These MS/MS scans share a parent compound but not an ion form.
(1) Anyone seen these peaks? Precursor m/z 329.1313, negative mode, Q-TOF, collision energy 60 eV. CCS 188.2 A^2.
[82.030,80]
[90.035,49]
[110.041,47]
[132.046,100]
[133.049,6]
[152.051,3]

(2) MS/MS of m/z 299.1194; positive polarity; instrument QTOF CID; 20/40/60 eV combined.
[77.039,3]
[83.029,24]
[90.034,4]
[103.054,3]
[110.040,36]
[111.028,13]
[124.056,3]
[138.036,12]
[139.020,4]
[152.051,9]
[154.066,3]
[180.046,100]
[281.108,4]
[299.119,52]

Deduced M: 330.1386 from 329.1313 as [M-H]-, 330.1383 from 299.1194 as [M+H-CH3OH]+.
Which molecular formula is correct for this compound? C18H19FN2O3
Top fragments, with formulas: from the [M-H]- precursor, 132.046 C8H6NO-; 110.041 C6H5FN-; 90.035 C6H4N-
Give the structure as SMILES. N(C(=O)c1cc(NC(C)=O)ccc1F)c1cccc(C(C)OC)c1
